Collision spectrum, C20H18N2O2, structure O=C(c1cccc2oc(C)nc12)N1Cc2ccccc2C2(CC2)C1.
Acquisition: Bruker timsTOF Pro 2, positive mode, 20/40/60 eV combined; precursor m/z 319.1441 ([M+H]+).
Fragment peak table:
strong (>30%): 160.0401 132.0450
medium (5-30%): 128.0626 319.1448 143.0860 91.0181 106.0291
weak (<5%): 104.0499 158.0971 127.0546 177.0668
